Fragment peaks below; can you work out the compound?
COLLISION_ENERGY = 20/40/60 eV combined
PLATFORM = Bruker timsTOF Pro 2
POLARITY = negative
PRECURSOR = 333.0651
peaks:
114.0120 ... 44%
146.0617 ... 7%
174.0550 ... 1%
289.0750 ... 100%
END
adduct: [M-H]-
formula: C16H15ClN2O4
smiles: Cn1cc(Cl)cc1C(=O)NC(C(=O)O)c1ccc2c(c1)CCO2
name: 2-[(4-chloro-1-methyl-1H-pyrrol-2-yl)formamido]-2-(2,3-dihydro-1-benzofuran-5-yl)acetic acid
